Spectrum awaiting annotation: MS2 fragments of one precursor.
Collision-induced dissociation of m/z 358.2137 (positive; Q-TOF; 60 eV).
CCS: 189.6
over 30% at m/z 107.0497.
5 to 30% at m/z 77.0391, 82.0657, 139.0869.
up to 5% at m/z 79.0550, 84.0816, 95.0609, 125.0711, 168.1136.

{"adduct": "[M+H]+", "formula": "C20H27N3O3", "smiles": "Cc1noc(C2CCCN(C(=O)Cc3ccc(OCC(C)C)cc3)C2)n1"}
